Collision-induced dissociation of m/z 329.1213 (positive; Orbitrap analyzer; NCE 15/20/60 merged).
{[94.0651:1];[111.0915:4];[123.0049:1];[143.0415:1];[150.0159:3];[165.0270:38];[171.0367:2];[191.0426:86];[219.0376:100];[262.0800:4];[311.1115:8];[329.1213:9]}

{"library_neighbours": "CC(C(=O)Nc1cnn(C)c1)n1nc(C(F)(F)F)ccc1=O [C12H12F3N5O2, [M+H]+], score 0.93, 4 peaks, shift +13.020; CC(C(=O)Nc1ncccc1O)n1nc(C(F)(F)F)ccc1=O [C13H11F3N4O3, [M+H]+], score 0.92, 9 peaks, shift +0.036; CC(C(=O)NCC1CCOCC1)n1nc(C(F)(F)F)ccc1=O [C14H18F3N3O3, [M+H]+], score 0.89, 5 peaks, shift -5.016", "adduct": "[M+H]+", "formula": "C14H15F3N4O2", "rdbe": "8", "smiles": "CC(C(=O)NCCn1cccc1)n1nc(C(F)(F)F)ccc1=O"}
